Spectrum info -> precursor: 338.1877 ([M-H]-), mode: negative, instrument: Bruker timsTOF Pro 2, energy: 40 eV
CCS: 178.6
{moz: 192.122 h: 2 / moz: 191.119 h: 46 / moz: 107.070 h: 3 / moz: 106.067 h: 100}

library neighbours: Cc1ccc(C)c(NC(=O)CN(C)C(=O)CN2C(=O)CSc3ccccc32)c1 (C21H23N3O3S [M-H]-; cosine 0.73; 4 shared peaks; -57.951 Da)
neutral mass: 339.1947
formula: C20H25N3O2
fragments: 191.119 C11H15N2O-, 106.067 C7H8N-
smiles: CC(=O)Nc1ccc(CNc2ccc(C(=O)NC(C)C)c(C)c2)cc1
